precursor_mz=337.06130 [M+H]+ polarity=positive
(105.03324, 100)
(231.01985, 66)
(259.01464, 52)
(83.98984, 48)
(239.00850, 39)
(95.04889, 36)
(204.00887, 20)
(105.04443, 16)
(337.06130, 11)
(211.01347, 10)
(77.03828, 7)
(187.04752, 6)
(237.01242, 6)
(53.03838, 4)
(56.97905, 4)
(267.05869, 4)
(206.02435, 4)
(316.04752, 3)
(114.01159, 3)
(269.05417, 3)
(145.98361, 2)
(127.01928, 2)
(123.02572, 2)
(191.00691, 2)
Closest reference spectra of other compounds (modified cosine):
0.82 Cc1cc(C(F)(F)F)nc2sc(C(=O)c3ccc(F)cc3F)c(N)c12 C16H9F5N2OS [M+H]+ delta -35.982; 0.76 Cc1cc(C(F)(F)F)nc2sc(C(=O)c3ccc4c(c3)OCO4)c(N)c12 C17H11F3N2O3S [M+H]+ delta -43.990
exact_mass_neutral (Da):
336.0544
What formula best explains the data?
C16H11F3N2OS
Which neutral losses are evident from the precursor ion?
C6H6 (benzene) to 259.01464
What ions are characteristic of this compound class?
105.03324 = benzoyl, 77.03828 = phenyl
Unsaturation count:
11
Structural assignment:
Cc1cc(C(F)(F)F)nc2sc(C(=O)c3ccccc3)c(N)c12
Instrument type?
Orbitrap ID-X
CE:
NCE 60
